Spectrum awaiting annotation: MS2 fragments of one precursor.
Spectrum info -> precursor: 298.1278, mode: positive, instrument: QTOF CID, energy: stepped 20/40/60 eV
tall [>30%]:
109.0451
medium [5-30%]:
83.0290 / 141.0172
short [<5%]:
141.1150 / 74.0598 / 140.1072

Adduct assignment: [M+H]+. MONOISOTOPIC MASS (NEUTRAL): 297.1199. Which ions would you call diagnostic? 109.0451 = fluorobenzyl. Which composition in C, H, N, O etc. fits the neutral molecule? C15H20FNO2S. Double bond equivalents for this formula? 6. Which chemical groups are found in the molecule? amide; benzene ring; aryl fluoride. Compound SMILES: Fc1ccc(CS(=O)C(C)C(=O)NC2CCCC2)cc1.
